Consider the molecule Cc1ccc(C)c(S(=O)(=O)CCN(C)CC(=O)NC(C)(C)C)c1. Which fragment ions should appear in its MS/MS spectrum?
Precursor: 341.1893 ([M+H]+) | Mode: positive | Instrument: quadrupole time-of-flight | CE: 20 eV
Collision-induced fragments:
| m/e | intensity | annotation |
| :-: | :-: | :-: |
| 240.106 | 1000 | C12H18NO2S+ |
| 242.103 | 57 |  |
| 285.127 | 304 | C13H21N2O3S+ |
| 287.126 | 22 |  |
| 341.190 | 476 | C17H29N2O3S+ |
